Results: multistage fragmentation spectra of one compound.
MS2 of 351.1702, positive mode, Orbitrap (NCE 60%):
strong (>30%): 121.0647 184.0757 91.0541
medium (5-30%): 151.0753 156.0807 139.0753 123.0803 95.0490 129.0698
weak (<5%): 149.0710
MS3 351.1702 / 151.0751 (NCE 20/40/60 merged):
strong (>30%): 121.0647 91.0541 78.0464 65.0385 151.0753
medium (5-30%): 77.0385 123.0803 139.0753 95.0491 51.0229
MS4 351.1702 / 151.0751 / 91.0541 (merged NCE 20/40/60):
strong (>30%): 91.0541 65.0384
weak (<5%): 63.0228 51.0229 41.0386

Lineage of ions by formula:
C21H23N2O3+, minus C12H12N2O gives C9H11O2+, minus C2H4O2 gives C7H7+
{"adduct": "[M+H]+", "formula": "C21H22N2O3", "smiles": "COc1ccc(OC)c(CNC(=O)c2cc(-c3ccccc3)cn2C)c1", "name": "N-[(2,5-DIMETHOXYPHENYL)METHYL]-1-METHYL-4-PHENYL-1H-PYRROLE-2-CARBOXAMIDE"}
